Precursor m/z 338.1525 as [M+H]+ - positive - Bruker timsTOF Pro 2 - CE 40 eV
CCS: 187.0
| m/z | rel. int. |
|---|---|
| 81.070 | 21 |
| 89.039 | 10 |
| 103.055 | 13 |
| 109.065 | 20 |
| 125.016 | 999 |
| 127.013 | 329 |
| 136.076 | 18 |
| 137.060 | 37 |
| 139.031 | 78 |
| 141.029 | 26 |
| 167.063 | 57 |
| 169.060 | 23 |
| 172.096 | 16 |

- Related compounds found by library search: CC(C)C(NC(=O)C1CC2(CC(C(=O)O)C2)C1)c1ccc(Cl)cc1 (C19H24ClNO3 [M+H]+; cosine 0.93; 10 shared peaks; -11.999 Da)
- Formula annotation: C18H24ClNO3
- What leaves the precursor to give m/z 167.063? C8H13NO3
- Notes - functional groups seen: carboxylic acid, amide, benzene ring, aryl chloride
- What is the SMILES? C(=O)(NC(c1ccc(Cl)cc1)C(C)C)C1CCC(C(=O)O)CC1
